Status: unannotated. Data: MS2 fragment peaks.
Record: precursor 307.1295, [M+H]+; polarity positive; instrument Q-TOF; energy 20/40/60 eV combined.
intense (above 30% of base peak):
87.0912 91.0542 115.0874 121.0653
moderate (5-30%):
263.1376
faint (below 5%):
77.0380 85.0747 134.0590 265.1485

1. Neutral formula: C15H18N2O5
2. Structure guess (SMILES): COc1ccccc1CC(=O)N1CCN(C(=O)C(=O)O)CC1
